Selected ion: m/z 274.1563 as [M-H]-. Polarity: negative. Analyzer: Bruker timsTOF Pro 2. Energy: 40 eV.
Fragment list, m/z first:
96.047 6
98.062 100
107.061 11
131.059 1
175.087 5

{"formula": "C15H21N3O2", "smiles": "Cc1ncccc1NC(=O)CC(C)N1CCCCC1=O"}
